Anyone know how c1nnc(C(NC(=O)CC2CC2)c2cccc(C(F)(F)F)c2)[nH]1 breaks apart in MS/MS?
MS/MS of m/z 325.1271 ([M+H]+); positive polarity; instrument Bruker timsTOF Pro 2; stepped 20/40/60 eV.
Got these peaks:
**Big peaks (> 30 %)** 226.0595
**Mid-size peaks (5–30 %)** 151.0363 174.0536 199.0484 206.0531 243.0858
**Small peaks (≤ 5 %)** 152.0329 157.0647 172.0376 179.0426 325.1283
CCS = 174.2
